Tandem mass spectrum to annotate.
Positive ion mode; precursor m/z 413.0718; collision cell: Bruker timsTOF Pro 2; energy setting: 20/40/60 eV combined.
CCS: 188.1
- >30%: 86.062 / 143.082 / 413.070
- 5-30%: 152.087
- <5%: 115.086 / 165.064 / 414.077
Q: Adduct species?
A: [M+Na]+
Q: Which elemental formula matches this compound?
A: C14H14ClF3N6O2
Q: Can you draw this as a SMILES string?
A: NC(=O)C1CC(O)CN1Cc1nnnn1-c1ccc(Cl)cc1C(F)(F)F
